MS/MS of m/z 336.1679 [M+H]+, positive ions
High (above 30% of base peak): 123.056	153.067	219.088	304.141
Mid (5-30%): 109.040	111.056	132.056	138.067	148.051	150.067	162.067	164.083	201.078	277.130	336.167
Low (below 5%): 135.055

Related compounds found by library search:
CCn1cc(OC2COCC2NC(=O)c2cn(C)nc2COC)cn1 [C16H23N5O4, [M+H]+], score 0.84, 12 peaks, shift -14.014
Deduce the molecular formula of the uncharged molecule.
C15H21N5O4
Fragmentation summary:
304.141 C14H18N5O3+; 164.083 C8H10N3O+; 153.067 C7H9N2O2+; 148.051 C7H6N3O+; 138.067 C6H8N3O+; 123.056 C6H7N2O+; 111.056 C5H7N2O+; 109.040 C5H5N2O+
Neutral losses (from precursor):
CH4O (methanol) to 304.141
Unsaturation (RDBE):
8
Any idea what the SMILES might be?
COCc1nn(C)cc1C(=O)NC1COCC1Oc1cnn(C)c1
Instrument:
Bruker timsTOF Pro 2
Which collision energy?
stepped 20/40/60 eV
Collision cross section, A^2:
176.7
